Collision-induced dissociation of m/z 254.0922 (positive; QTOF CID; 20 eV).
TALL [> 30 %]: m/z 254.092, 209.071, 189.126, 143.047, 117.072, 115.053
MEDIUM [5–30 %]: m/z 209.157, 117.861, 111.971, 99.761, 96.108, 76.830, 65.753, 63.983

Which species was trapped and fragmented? [M+H-CH3OH]+
Monoisotopic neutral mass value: 285.1113
Looking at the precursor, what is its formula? C14H12N3O2+
What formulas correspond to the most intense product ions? 209.071 C13H9N2O+, 115.053 C9H7+
Which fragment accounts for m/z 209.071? C13H9N2O+
Losses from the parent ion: CH3NO (formamide (or NH3 + CO)) to 209.071
Empirical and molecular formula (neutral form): C15H15N3O3
How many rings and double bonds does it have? 10
Substructure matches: ester; amide; methoxy; benzene ring; pyrazole
Which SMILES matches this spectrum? COC(=O)c1n[nH]cc1NC(=O)C1CCc2ccccc21
